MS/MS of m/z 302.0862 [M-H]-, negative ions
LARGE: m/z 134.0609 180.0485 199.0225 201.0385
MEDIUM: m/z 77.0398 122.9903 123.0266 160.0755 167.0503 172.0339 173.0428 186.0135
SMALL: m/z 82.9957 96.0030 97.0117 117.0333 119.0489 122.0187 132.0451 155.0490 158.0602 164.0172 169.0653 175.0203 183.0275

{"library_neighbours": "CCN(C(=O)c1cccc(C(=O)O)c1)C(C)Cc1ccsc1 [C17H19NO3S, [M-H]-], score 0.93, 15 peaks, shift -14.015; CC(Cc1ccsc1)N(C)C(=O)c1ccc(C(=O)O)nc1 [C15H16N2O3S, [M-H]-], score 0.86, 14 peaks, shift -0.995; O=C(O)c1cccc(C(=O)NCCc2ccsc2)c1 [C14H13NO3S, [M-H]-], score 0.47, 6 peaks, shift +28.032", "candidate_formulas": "C16H17NO3S (+1.9 ppm), C13H15F2NO5 (+5.4 ppm), C12H17NO8 (-6.4 ppm), C16H14FNO4 (+9.2 ppm); 45 CHNOPSFCl formulas within 10 ppm", "formula": "C16H17NO3S", "groups": "carboxylic acid; amide; benzene ring; thiophene", "smiles": "CC(Cc1ccsc1)N(C)C(=O)c1cccc(C(=O)O)c1", "instrument": "Bruker timsTOF Pro 2", "collision_energy": "40 eV", "ccs": "173.4"}
